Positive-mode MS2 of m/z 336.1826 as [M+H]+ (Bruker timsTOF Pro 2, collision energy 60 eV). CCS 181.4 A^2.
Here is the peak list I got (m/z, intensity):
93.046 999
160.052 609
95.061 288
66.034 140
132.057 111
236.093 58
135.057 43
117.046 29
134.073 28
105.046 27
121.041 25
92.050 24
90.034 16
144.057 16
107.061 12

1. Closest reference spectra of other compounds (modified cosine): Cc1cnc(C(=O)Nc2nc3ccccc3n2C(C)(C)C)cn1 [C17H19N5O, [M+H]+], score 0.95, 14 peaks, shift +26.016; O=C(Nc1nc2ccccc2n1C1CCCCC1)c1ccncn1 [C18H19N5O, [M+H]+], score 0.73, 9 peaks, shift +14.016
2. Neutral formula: C19H21N5O
3. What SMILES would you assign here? Cc1cnc(C(=O)Nc2nc3ccccc3n2C2CCCCC2)cn1
4. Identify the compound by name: N-(1-cyclohexyl-1H-1,3-benzodiazol-2-yl)-5-methylpyrazine-2-carboxamide
